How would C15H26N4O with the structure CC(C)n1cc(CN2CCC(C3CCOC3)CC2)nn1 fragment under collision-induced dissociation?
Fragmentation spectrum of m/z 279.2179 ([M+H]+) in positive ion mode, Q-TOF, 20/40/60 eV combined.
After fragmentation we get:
strong (>30%): 168.139 [C10H18NO+] 279.219 [C15H27N4O+]
medium (5-30%): 80.050 [C5H6N+] 81.058 [C5H7N+] 96.081 [C6H10N+] 137.108 156.139 [C9H18NO+] 207.150 208.157 251.212
weak (<5%): 77.039 [C6H5+] 79.055 [C6H7+] 94.066 [C6H8N+] 96.069 109.078 [C6H9N2+] 122.097 [C8H12N+] 140.107 [C8H14NO+] 182.154 194.154 209.165
